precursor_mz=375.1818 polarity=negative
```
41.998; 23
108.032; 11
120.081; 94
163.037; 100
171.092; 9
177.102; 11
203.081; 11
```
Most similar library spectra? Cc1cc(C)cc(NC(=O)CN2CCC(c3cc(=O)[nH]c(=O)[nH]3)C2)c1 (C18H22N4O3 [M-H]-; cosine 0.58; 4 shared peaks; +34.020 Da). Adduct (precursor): [M-H]-. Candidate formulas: C12H30FN4O6P (+1.0 ppm), C22H24N4O2 (-2.3 ppm), C19H33FO2S2 (-4.1 ppm); 37 CHNOPSFCl formulas within 5 ppm. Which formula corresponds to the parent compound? C22H24N4O2. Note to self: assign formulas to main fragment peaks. 163.037 C7H5N3O2-; 120.081 C8H10N-; 41.998 CNO-. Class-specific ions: 41.998 = cyanate. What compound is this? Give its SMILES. Cc1cccc(C)c1NC(=O)CNC(=O)c1cnn(Cc2ccccc2)c1C. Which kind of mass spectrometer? Orbitrap ID-X. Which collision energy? 45% (normalized).
